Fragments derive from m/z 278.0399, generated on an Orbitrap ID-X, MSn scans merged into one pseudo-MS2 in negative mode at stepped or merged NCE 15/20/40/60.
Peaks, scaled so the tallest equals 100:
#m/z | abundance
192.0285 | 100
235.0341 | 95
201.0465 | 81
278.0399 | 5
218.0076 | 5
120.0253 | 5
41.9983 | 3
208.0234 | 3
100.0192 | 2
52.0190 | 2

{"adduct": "[M-H]-", "formula": "C12H10FN3O2S", "class": "Thiophenes / Thiophene carboxylic acids and derivatives", "smiles": "NC(=O)Nc1sc(-c2ccc(F)cc2)cc1C(N)=O", "name": "TPCA-1"}
